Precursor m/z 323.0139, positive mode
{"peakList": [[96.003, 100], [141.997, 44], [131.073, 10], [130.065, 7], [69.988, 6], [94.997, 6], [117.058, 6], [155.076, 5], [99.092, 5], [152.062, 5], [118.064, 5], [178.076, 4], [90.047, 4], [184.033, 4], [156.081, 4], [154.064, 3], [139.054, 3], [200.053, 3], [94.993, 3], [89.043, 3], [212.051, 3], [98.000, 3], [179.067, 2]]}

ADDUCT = [M+H-NH3]+
CANDIDATE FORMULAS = C10H11F2N3O6S (-1.4 ppm), C8H11ClFN7O3S (+4.4 ppm), C13H13N3O4S2 (-4.6 ppm), C8H14ClF3N3O4P (-9.1 ppm), C18H10ClNO4 (+9.8 ppm); 105 CHNOPSFCl formulas within 10 ppm
FORMULA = C13H13N3O4S2
SMILES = NS(=O)(=O)c1ccc2c(c1)CCN2Cc1csc([N+](=O)[O-])c1
INSTRUMENT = Bruker timsTOF Pro 2
COLLISION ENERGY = 60 eV
CCS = 171.5
